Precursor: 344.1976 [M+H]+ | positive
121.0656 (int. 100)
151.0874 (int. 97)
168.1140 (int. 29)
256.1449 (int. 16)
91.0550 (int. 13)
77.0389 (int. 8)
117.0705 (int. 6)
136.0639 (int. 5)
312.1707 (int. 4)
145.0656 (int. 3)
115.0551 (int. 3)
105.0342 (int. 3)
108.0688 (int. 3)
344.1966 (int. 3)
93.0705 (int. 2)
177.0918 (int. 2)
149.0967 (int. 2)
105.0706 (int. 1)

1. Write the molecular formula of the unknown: C19H25N3O3
2. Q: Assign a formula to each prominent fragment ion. 256.1449 C15H18N3O+; 168.1140 C8H14N3O+; 151.0874 C8H11N2O+
3. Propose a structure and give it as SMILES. COC(=O)C(C)C(NC(=O)c1cc(C(C)C)n(C)n1)c1ccccc1
4. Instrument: Bruker timsTOF Pro 2
5. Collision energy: stepped 20/40/60 eV
6. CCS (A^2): 186.2
